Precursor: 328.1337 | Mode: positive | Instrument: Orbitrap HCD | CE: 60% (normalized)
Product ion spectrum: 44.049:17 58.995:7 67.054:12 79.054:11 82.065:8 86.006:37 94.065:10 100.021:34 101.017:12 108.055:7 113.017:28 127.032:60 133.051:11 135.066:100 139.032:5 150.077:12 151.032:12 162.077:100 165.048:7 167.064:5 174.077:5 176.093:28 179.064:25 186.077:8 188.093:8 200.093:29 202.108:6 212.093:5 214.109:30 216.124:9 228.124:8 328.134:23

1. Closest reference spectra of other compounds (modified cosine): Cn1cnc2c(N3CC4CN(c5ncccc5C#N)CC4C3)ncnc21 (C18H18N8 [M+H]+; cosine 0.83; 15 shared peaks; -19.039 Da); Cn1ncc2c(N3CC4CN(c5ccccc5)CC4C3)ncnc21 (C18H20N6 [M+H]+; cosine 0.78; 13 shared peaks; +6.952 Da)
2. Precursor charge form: [M+H]+
3. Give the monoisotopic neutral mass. 327.1266
4. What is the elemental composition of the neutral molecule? C15H17N7S
5. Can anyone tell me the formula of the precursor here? C15H18N7S+
